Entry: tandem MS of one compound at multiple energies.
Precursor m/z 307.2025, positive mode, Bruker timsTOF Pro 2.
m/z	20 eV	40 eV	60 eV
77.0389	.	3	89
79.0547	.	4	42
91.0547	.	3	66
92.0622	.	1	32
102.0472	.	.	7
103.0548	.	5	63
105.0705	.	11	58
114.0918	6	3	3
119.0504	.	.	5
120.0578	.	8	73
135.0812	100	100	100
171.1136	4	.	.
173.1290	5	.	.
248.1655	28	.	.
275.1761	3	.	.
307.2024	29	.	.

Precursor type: [M+H]+. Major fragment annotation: 248.1655 C15H22NO2+; 135.0812 C9H11O+; 120.0578 C8H8O+; 105.0705 C8H9+; 103.0548 C8H7+; 92.0622 C7H8+; 91.0547 C7H7+; 79.0547 C6H7+. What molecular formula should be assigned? C17H26N2O3. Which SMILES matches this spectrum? CNC(=O)C1(COC)CCCN1Cc1ccc(C)c(OC)c1.
